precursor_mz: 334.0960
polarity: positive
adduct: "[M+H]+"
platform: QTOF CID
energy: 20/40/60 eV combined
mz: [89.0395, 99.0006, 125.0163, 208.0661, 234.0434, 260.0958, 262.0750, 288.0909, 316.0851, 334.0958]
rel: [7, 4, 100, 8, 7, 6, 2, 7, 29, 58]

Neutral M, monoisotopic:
333.0880
Assign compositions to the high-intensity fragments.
316.0851 C16H15ClN3O2+; 288.0909 C15H15ClN3O+; 260.0958 C14H15ClN3+; 234.0434 C11H9ClN3O+; 125.0163 C7H6Cl+; 89.0395 C7H5+
Any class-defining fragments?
125.0163 = chlorobenzyl
Which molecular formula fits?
C16H16ClN3O3
Rings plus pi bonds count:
10
What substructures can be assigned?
carboxylic acid; amide; benzene ring; imidazole; aryl chloride
Which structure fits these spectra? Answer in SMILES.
C(=O)(O)C1CCC1C(=O)Nc1nccn1Cc1ccccc1Cl
